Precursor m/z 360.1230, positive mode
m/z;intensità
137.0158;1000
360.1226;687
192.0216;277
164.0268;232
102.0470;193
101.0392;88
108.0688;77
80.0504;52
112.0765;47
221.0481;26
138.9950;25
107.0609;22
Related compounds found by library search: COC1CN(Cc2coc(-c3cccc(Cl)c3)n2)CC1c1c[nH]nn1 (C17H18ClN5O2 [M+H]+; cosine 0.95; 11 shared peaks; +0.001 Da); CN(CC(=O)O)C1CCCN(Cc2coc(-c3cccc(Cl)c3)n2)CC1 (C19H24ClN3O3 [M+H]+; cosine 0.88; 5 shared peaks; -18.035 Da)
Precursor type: [M+H]+
Formula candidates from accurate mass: C17H18ClN5O2 (+2.3 ppm), C11H19F6NO5 (-2.8 ppm), C11H20ClF2N5O4 (-4.1 ppm), C20H22FNS2 (-5.7 ppm), C12H18ClF4N5O (+5.9 ppm); 89 CHNOPSFCl formulas within 10 ppm
Q: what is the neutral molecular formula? C17H18ClN5O2
Fragment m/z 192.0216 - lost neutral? C7H12N4O
Output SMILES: [nH]1cc(C2CN(Cc3coc(-c4ccc(Cl)cc4)n3)CC2OC)nn1
Which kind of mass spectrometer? Bruker timsTOF Pro 2
Energy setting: stepped 20/40/60 eV
CCS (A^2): 187.1
